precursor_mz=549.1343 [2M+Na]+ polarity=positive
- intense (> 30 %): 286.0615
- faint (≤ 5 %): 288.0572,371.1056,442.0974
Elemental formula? C12H13N3O2S
Instrument: Bruker timsTOF Pro 2
Energy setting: 20 eV
CCS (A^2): 219.7
